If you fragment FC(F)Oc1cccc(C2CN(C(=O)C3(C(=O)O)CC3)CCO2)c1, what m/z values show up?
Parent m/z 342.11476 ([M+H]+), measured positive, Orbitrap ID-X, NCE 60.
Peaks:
high: 53.00236 [C3HO+] 95.01310 [C5H3O2+] 113.02380 [C5H5O3+] | mid: 43.01801 [C2H3O+] 45.03366 [C2H5O+] 72.04456 [C3H6NO+] 91.05452 [C7H7+] 145.06549
